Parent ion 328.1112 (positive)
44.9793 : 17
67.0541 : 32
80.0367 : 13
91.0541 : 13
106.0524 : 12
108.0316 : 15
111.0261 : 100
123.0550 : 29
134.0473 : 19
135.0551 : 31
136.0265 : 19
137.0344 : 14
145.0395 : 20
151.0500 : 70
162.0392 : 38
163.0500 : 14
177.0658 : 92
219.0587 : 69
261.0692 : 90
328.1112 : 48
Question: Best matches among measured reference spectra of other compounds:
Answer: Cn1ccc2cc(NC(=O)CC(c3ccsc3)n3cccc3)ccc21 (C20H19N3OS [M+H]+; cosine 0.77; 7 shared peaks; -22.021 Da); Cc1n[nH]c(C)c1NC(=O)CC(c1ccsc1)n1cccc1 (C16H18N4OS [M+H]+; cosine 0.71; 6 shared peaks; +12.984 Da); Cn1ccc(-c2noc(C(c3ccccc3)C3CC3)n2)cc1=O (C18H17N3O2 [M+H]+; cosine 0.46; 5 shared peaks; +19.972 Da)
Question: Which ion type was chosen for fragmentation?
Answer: [M+H]+
Question: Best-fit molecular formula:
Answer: C17H17N3O2S
Question: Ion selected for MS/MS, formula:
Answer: C17H18N3O2S+
Question: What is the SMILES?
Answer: COc1ccc(NC(=O)CC(c2ccsc2)n2cccc2)cn1
Question: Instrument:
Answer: Orbitrap ID-X, MSn scans merged into one pseudo-MS2
Question: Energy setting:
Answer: NCE 15/20/40/60 merged
